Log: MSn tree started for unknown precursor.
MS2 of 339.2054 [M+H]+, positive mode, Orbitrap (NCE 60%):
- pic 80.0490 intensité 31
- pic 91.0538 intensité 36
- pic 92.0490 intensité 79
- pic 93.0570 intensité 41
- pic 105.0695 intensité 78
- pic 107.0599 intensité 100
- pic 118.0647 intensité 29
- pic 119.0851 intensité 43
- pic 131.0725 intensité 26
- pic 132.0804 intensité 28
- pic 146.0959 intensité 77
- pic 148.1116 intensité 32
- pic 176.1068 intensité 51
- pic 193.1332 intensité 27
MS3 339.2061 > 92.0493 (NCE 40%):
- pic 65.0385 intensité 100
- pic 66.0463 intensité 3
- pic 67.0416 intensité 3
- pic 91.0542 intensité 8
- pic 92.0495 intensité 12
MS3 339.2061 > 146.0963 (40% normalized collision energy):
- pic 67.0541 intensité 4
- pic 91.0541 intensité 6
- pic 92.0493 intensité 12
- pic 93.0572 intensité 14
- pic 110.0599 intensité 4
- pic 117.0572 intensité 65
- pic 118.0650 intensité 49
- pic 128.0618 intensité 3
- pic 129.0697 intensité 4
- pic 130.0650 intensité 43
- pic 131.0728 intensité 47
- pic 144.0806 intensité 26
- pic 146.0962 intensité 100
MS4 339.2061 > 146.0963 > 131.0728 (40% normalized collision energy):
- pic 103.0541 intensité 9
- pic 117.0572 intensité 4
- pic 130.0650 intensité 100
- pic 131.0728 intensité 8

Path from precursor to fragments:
C21H27N2O2+ -(C15H21NO2)-> C6H6N+
C21H27N2O2+ -(C11H15NO2)-> C10H12N+ -(CH3)-> C9H9N+
Formula	C21H26N2O2
Smiles	Cc1ccccc1CCC(=O)NC(c1cccnc1)C1CCOCC1
